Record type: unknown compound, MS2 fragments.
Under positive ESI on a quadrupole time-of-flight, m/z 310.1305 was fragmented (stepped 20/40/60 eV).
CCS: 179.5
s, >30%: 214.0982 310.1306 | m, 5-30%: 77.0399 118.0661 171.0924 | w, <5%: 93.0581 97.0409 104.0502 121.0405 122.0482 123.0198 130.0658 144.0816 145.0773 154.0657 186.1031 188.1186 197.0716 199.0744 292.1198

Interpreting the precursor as [M+H]+ gives M = 310.1305 - 1.0073, i.e. 309.1232 Da.
10 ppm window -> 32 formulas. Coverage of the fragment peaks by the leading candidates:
C13H16FN5O3 -1.6 ppm, 98%
C16H15N5O2 +2.1 ppm, 100%
C14H20N3O3P -3.2 ppm, 98%
Note: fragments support C16H15N5O2 best. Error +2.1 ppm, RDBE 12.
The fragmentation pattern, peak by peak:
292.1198 C16H14N5O+, loss of water (H2O)
214.0982 C12H12N3O+, loss of C4H4N2O
171.0924 C11H11N2+, loss of C5H5N3O2
97.0409 C4H5N2O+, loss of C12H11N3O
77.0399 C6H5+, loss of C10H11N5O2; phenyl
Structural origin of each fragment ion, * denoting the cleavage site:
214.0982 *C(=O)Nc1c(C)nn(-c2ccccc2)c1C
171.0924 *c1c(C)nn(-c2ccccc2)c1C
97.0409 *c1ccc(=O)[nH]n1
77.0399 *c1ccccc1
Pretty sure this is N-(3,5-dimethyl-1-phenyl-1H-pyrazol-4-yl)-6-oxo-1,6-dihydropyridazine-3-carboxamide, C16H15N5O2, SMILES Cc1nn(-c2ccccc2)c(C)c1NC(=O)c1ccc(=O)[nH]n1.
